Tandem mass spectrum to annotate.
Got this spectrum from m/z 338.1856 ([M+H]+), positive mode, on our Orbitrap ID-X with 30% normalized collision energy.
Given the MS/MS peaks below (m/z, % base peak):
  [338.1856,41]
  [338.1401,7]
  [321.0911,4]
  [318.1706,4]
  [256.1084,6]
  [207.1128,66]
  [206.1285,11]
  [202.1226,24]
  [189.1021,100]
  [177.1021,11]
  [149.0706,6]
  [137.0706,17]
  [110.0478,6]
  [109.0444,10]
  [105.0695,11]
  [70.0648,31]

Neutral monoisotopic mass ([M+H]+): 338.1856 - 1.0073 = 337.1783 Da
The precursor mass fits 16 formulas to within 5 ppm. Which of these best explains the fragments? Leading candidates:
C15H24ClN7 +0.5 ppm, 85%
C10H21F2N9O2 -0.9 ppm, 92%
C20H23N3O2 -2.1 ppm, 94%
C13H20FN9O +2.5 ppm, 74%
C14H29Cl2N5 -5.0 ppm, 62%
The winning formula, C20H23N3O2, shows a -2.1 ppm deviation and RDBE 11.
Here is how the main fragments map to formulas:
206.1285 C11H16N3O+, loss of C9H8O
202.1226 C13H16NO+, loss of C7H8N2O
189.1021 C11H13N2O+, loss of C9H11NO
177.1021 C10H13N2O+, loss of C10H11NO
137.0706 C7H9N2O+, loss of C13H15NO
105.0695 C8H9+, loss of C12H15N3O2
70.0648 C4H8N+, loss of C16H16N2O2
Candidate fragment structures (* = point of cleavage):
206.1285 *N1CC(Cn2nc(C3CC3)ccc2=O)C1
202.1226 *CC1CN(C(=O)Cc2ccccc2C)C1
189.1021 *CC(C*)Cn1nc(C2CC2)ccc1=O
137.0706 *n1nc(C2CC2)ccc1=O
ID: n1(CC2CN(C(=O)Cc3ccccc3C)C2)nc(C2CC2)ccc1=O  FORMULA: C20H23N3O2
